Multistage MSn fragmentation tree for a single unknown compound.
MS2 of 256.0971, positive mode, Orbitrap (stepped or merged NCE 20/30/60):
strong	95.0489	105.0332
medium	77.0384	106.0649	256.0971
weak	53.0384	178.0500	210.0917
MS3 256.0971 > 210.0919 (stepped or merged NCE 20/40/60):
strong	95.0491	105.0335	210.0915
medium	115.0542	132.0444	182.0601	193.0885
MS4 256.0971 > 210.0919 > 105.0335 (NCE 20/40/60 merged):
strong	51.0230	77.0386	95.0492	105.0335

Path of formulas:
C15H14NO3+ -(CH2O2)-> C14H12NO+ -(C7H7N)-> C7H5O+
{"adduct": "[M+H]+", "formula": "C15H13NO3", "class": "Organic oxygen compounds > Organooxygen compounds > Carbonyl compounds", "name": "Ketorolac", "smiles": "O=C(c1ccccc1)c1ccc2n1CCC2C(=O)O"}
